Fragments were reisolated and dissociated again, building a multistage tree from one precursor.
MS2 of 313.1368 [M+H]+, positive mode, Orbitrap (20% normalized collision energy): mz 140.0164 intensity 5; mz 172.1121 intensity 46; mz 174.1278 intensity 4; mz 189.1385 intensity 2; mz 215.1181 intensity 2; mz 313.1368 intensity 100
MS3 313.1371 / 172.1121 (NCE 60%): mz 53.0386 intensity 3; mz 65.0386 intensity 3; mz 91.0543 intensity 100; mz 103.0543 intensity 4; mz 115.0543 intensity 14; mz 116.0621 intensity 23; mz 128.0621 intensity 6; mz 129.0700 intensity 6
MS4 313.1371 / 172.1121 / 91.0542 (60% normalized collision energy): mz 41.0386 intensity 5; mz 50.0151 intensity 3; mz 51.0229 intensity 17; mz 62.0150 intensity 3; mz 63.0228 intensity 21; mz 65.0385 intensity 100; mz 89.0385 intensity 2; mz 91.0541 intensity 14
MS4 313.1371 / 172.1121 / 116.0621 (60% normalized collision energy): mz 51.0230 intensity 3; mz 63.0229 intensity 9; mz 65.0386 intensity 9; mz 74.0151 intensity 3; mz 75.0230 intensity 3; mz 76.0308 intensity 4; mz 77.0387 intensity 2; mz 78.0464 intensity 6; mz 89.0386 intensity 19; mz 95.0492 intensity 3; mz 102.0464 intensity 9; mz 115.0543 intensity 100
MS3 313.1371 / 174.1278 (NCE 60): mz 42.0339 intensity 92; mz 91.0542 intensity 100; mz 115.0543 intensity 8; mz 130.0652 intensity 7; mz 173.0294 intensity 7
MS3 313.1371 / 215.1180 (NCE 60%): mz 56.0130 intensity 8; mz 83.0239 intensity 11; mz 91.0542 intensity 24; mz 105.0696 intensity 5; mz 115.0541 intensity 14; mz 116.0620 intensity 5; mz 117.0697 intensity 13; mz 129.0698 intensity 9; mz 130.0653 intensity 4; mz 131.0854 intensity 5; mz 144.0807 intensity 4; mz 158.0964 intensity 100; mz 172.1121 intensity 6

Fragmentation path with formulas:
C18H21N2OS+, minus C6H7NOS gives C12H14N+, minus C5H7N gives C7H7+
C18H21N2OS+, minus C6H7NOS gives C12H14N+, minus C3H6N gives C9H8+
C18H21N2OS+, minus C6H5NOS gives C12H16N+
C18H21N2OS+, minus C5H6S gives C13H15N2O+
{"formula": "C18H20N2OS", "smiles": "CC(=NNC(=O)Cc1cccs1)c1ccc2c(c1)CCCC2"}
